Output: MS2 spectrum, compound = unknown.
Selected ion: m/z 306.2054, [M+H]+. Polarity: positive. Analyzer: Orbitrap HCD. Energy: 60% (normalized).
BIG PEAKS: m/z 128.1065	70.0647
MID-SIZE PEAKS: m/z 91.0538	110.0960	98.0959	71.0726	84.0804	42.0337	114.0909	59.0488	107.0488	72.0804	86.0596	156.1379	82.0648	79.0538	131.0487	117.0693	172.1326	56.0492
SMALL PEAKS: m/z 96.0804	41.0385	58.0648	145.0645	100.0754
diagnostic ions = 91.0538 = benzyl/tropylium
formula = C18H27NO3
rdbe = 6
smiles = C=CCc1ccccc1OCC(O)CN1CC(C)OC(C)C1
